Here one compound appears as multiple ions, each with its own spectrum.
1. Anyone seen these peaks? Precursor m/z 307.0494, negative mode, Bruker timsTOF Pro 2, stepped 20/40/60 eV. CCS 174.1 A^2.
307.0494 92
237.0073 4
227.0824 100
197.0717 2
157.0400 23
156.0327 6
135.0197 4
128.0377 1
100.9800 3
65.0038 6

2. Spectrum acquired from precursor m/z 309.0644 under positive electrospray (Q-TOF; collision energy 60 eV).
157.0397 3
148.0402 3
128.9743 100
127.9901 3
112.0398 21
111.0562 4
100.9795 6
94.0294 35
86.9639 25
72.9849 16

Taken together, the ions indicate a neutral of 308.0567 from 307.0494 as [M-H]-; 308.0571 from 309.0644 as [M+H]+.
Elemental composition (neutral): C14H13ClN2O4
Which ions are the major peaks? from the [M+H]+ precursor, 128.9743 C5H2ClO2+; 112.0398 C5H6NO2+; 100.9795 C4H2ClO+; 94.0294 C5H4NO+; 72.9849 C3H2Cl+
Output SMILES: O=C(Nc1ccnc(OC2CCOC2)c1)c1ccoc1Cl
